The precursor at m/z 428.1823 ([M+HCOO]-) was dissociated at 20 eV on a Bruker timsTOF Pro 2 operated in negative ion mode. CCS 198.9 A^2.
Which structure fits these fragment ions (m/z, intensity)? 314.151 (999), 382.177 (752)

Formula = C21H25N3O4
Fragments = 382.177 C21H24N3O4-, 314.151 C17H20N3O3-
Neutral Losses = CH2O2 (formic acid from the adduct) to 382.177
Smiles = CCNC(=O)c1cccc(CNC(=O)C2CCCCN2C(=O)c2ccco2)c1
